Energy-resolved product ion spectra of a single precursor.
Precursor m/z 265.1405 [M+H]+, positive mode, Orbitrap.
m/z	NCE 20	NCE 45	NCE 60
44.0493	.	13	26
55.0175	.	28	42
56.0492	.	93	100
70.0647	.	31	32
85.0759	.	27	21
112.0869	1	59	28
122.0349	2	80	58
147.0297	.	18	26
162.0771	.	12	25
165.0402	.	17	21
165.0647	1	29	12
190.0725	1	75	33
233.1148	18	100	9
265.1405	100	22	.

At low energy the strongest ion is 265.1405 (C11H17N6O2+), but at high energy 56.0492 (C3H6N+) outgrows it.
1. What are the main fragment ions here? 233.1148 C10H13N6O+; 190.0725 C8H8N5O+; 165.0647 C6H7N5O+; 165.0402 C6H5N4O2+; 162.0771 C7H8N5+; 147.0297 C6H3N4O+; 85.0759 C4H9N2+; 70.0647 C4H8N+
2. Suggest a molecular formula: C11H16N6O2
3. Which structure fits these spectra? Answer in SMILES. COCc1cc(=O)n2[nH]c(N3CCNCC3)nc2n1
